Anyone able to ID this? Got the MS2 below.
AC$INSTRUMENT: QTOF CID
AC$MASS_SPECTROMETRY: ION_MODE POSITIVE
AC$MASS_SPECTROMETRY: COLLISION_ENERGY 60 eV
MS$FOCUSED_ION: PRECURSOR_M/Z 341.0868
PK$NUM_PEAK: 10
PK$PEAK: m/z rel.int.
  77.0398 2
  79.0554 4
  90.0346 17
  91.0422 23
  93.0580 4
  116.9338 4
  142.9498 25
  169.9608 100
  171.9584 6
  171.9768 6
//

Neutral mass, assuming [M+H]+: 341.0868 - 1.0073 = 340.0795 Da.
The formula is C15H21BrN2O2 (+2.6 ppm, RDBE 6).
The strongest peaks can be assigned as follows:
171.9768 C6H7BrN+, loss of C9H15NO2
169.9608 C6H5BrN+, loss of C9H17NO2
91.0422 C6H5N+, loss of C9H17BrNO2
90.0346 C6H4N+, loss of C9H18BrNO2
79.0554 C6H7+, loss of C9H15BrN2O2
Which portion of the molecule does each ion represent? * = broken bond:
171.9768 *Cc1cncc(Br)c1
169.9608 *Cc1cncc(Br)c1
91.0422 *Cc1cncc(*)c1
90.0346 *Cc1cncc(*)c1
The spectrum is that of 3-{1-[(5-bromopyridin-3-yl)methyl]pyrrolidin-2-yl}oxan-4-ol, C15H21BrN2O2, SMILES n1cc(Br)cc(CN2CCCC2C2COCCC2O)c1.
